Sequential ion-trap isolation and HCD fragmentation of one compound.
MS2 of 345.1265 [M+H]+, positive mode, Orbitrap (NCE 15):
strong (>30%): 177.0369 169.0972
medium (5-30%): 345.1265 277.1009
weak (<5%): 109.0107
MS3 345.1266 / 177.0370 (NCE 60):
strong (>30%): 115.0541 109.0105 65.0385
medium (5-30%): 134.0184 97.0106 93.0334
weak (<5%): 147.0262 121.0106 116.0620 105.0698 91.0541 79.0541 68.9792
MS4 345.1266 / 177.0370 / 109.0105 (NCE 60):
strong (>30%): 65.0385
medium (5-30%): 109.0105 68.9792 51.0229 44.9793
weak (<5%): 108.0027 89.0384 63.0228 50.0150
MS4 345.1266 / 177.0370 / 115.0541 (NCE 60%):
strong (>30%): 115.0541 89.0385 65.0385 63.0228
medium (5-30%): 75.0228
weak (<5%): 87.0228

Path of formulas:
C18H21N2O3S+, minus C8H12N2O2 gives C10H9OS+, minus C4H4O gives C6H5S+
C18H21N2O3S+, minus C8H12N2O2 gives C10H9OS+, minus CH2OS gives C9H7+
{"formula": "C18H20N2O3S", "smiles": "c1cc(C(CNC(=O)CCc2c(C)noc2C)c2ccco2)cs1"}
